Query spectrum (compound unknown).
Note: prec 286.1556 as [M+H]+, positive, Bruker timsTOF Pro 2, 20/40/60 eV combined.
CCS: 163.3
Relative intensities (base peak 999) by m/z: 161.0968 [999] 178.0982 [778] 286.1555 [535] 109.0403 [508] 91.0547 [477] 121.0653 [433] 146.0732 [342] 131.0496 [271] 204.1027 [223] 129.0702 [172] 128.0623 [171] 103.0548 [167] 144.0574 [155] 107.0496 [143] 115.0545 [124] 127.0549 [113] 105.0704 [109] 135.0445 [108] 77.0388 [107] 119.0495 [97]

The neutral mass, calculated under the [M+H]+ assumption, is 286.1556 - 1.0073 = 285.1483 Da.
Candidate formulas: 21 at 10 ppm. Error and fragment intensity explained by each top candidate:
C13H20FN3O3 -1.9 ppm, 84%
C16H19N3O2 +2.1 ppm, 100%
C11H20ClN7 +5.1 ppm, 89%
C9H16FN9O +7.5 ppm, 94%
Scoring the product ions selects C16H19N3O2 (mass error +2.1 ppm, RDBE 9).
My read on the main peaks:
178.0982 C9H12N3O+, loss of C7H8O
161.0968 C11H13O+, loss of C5H7N3O
146.0732 C8H8N3+, loss of C8H12O2
131.0496 C9H7O+, loss of C7H13N3O
121.0653 C8H9O+, loss of C8H11N3O
109.0403 C5H5N2O+, loss of C11H15NO
91.0547 C7H7+, loss of C9H13N3O2; benzyl/tropylium
Spectrum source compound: COc1ccc(C2CCCN2c2nc(C3CC3)no2)cc1, C16H19N3O2.
